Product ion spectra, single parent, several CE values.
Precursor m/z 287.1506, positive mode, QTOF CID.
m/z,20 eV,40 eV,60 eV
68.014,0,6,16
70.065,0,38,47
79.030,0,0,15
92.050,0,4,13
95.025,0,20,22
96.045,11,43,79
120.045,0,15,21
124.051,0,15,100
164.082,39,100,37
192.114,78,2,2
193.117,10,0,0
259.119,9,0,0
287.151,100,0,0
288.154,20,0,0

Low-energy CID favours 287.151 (C15H19N4O2+), whereas high-energy CID favours 124.051 (C5H6N3O+).
Q: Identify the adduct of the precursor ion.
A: [M+H]+
Q: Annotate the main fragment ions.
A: 192.114 C10H14N3O+, 164.082 C8H10N3O+, 124.051 C5H6N3O+, 120.045 C7H6NO+, 96.045 C5H6NO+, 95.025 C4H3N2O+, 92.050 C6H6N+, 79.030 C4H3N2+
Q: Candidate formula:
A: C15H18N4O2
Q: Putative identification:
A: 4-ethoxy-6-[3-(pyridin-4-yloxy)pyrrolidin-1-yl]pyrimidine
Q: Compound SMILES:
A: CCOc1cc(N2CCC(Oc3ccncc3)C2)ncn1
